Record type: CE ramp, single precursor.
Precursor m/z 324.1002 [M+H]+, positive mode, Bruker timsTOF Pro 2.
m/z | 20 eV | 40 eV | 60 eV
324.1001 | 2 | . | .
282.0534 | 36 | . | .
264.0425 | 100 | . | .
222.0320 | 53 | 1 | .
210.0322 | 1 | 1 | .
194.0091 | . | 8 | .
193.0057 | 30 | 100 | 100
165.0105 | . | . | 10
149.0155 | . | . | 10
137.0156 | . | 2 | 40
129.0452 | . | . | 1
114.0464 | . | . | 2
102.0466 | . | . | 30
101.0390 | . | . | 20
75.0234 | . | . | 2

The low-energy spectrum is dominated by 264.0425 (C13H11ClNO3+), the high-energy spectrum by 193.0057 (C10H6ClO2+).
Fragments: 282.0534 C13H13ClNO4+, 264.0425 C13H11ClNO3+, 222.0320 C11H9ClNO2+, 193.0057 C10H6ClO2+, 137.0156 C8H6Cl+, 102.0466 C8H6+, 101.0390 C8H5+
Formula: C16H18ClNO4
Smiles: Cc1c(C(=O)NCCC(=O)OC(C)C)oc2ccc(Cl)cc12
